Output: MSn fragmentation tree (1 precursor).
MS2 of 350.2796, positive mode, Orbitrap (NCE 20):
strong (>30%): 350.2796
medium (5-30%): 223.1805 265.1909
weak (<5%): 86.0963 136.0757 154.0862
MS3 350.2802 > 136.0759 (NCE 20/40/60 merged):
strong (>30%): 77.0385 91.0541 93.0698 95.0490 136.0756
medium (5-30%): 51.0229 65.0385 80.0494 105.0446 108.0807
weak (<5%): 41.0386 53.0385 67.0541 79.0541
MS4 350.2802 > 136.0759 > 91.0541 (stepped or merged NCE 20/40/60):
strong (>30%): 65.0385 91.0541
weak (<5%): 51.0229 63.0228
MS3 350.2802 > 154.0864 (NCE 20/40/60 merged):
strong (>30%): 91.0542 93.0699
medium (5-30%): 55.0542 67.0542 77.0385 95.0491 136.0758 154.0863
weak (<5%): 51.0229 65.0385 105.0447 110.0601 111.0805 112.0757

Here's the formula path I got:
C20H36N3O2+ -(C12H26N2O)-> C8H10NO+ -(CH3NO)-> C7H7+
C20H36N3O2+ -(C12H24N2)-> C8H12NO2+
Q: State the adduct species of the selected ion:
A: [M+H]+
Q: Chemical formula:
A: C20H35N3O2
Q: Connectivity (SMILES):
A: O=C(NCC1(N2CCCCC2)CCCCC1)N1C2CCC1CC(O)C2
